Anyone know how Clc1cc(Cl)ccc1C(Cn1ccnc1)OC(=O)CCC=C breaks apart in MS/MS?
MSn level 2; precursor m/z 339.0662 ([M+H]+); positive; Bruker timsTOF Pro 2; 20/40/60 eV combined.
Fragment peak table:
83.049 <38> | 136.008 <44> | 170.977 <81> | 239.014 <27> | 271.030 <58> | 339.066 <100>
Collision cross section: 178.1
